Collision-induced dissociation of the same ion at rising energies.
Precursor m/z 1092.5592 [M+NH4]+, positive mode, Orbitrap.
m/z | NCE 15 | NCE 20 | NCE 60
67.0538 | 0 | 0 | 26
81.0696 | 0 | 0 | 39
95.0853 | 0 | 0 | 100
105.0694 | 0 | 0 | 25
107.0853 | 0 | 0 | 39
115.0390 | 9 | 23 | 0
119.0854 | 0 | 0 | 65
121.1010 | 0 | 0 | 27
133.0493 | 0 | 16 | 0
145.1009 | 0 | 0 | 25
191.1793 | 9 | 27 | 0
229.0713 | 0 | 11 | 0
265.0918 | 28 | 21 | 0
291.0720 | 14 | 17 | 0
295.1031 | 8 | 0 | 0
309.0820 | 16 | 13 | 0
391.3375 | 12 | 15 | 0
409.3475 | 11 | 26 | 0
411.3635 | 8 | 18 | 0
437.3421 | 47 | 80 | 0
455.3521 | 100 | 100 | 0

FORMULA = C52H82O23
SMILES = CC1(C)CCC2(C(=O)OC3OC(CO)C(O)C(O)C3O)C(O)CC3(C)C(=CCC4C5(C)CCC(OC6OC(C(=O)O)C(OC7OCC(O)C(O)C7O)C(OC7OCC(O)(CO)C7O)C6O)C(C)(C)C5CCC43C)C2C1
